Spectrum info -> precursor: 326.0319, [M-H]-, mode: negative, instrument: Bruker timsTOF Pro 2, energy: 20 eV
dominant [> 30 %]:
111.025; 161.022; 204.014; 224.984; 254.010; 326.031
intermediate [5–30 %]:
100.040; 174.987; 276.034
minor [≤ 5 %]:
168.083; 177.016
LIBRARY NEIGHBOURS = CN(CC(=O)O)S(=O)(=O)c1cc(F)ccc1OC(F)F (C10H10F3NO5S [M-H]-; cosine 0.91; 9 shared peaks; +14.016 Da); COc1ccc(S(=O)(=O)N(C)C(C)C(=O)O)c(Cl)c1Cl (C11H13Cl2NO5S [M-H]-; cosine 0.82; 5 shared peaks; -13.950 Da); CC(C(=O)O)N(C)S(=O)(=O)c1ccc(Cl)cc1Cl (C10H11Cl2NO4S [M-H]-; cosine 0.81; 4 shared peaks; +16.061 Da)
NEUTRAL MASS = 327.0388
FORMULA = C11H12F3NO5S
PRECURSOR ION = C11H11F3NO5S-
FRAGMENTS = 254.010 C8H7F3NO3S-; 224.984 C7H4F3O3S-; 204.014 C7H7FNO3S-; 161.022 C7H4F3O-; 100.040 C4H6NO2-
SMILES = CC(C(=O)O)N(C)S(=O)(=O)c1cc(F)ccc1OC(F)F
